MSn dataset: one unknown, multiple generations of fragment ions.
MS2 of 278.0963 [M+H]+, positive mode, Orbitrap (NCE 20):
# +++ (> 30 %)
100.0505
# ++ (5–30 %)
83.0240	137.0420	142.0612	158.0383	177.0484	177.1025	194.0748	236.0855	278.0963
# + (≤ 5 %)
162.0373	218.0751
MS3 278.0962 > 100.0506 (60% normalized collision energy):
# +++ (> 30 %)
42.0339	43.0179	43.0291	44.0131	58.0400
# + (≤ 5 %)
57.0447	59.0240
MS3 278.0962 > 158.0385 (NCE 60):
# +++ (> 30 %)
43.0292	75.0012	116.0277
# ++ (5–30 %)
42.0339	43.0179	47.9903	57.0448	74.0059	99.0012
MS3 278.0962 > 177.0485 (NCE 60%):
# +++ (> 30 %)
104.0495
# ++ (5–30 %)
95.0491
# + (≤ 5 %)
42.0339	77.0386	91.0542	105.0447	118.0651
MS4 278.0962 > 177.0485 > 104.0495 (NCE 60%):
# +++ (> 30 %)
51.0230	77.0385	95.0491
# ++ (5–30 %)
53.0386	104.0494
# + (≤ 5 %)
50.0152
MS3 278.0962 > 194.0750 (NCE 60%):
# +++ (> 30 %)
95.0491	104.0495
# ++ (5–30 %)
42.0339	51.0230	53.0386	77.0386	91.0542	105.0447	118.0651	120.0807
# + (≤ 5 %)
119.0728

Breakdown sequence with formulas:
C13H16N3O2S+ -(C10H10OS)-> C3H6N3O+
C13H16N3O2S+ -(C8H8O)-> C5H8N3OS+
C13H16N3O2S+ -(C4H7NO2)-> C9H9N2S+
C13H16N3O2S+ -(C4H4O2)-> C9H12N3S+
{"formula": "C13H15N3O2S", "class": "Benzenoids / Benzene and substituted derivatives", "smiles": "CC(=O)NC1=NN(C(C)=O)C(C)(c2ccccc2)S1"}
